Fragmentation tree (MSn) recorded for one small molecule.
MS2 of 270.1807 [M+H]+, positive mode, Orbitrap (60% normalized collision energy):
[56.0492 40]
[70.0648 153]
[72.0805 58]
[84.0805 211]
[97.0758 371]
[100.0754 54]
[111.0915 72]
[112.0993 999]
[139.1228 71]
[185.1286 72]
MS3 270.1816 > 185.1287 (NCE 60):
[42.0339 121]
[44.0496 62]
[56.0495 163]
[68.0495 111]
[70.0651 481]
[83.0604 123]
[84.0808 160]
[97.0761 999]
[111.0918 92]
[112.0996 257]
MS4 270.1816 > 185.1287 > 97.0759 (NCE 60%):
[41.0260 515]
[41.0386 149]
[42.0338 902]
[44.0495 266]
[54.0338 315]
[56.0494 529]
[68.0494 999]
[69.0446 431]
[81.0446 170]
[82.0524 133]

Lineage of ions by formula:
C13H24N3O3+ -(C4H7NO)-> C9H17N2O2+ -(C4H8O2)-> C5H9N2+
- What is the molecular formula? C13H23N3O3
- Write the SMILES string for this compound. CC(C(=O)O)N1CCN(C(C)C(=O)NC2CC2)CC1
